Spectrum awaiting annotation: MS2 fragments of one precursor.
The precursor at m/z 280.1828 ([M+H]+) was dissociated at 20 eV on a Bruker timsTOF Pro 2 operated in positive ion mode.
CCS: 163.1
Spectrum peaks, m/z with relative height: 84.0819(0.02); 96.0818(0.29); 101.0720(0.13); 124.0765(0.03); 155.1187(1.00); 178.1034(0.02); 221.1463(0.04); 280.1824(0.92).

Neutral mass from [M+H]+: 280.1828 - 1.0073 = 279.1755 Da.
10 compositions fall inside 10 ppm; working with C15H22FN3O (+3.0 ppm; RDBE 6).
With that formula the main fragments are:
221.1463 C13H18FN2+, loss of C2H5NO
155.1187 C8H15N2O+, loss of C7H8FN
124.0765 C7H10NO+, loss of C8H13FN2
101.0720 C4H9N2O+, loss of C11H14FN
96.0818 C6H10N+, loss of C9H13FN2O
Structural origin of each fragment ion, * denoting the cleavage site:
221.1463 *CN1CCC(NCc2ccccc2F)CC1
155.1187 *C1CCN(CC(=O)NC)CC1
124.0765 *C(=O)CN1CCC(*)CC1
96.0818 *CN1CCC(*)CC1
This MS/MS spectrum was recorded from CNC(=O)CN1CCC(NCc2ccccc2F)CC1, which has the formula C15H22FN3O.
